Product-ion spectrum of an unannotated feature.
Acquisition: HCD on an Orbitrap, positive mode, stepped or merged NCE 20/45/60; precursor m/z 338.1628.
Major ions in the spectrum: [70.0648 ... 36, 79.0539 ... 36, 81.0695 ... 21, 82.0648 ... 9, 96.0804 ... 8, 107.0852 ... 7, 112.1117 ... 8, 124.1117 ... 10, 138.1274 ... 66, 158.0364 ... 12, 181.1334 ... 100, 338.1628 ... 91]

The [M+H]+ assignment implies a neutral mass of 338.1628 - 1.0073 = 337.1555 Da.
formula_candidates=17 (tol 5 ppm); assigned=C17H24ClN3O2; error=-0.5 ppm; rdbe=7
My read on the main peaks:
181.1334 C10H17N2O+, loss of C7H8ClNO
138.1274 C9H16N+, loss of C8H9ClN2O2
81.0695 C6H9+, loss of C11H16ClN3O2
79.0539 C6H7+, loss of C11H18ClN3O2
70.0648 C4H8N+, loss of C13H17ClN2O2
Cleaved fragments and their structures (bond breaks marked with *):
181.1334 *C(=O)NC1CC2CCCC(C1)N2C
138.1274 *C1CC2CCCC(C1)N2C
Structure: COc1ccc(Cl)cc1NC(=O)NC1CC2CCCC(C1)N2C (C17H24ClN3O2).
